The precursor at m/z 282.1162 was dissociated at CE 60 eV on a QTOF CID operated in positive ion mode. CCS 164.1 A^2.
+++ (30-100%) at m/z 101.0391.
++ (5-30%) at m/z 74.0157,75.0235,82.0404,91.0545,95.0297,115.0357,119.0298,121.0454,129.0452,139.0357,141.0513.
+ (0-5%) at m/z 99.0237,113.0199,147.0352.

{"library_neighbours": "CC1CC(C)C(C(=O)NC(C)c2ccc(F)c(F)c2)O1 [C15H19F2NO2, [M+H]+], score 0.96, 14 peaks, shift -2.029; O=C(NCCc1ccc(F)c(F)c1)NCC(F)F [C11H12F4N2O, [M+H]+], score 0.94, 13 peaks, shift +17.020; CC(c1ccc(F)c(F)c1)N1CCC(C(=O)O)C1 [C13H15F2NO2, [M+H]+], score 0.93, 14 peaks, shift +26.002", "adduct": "[M+H]+", "neutral_mass": "281.1088", "formula": "C12H13F2N5O", "precursor_ion": "C12H14F2N5O+", "diagnostic_ions": "91.0545 = benzyl/tropylium", "rdbe": "8", "smiles": "CC(c1ccc(F)c(F)c1)n1cc(CNC(N)=O)nn1", "name": "({1-[1-(3,4-difluorophenyl)ethyl]-1H-1,2,3-triazol-4-yl}methyl)urea"}
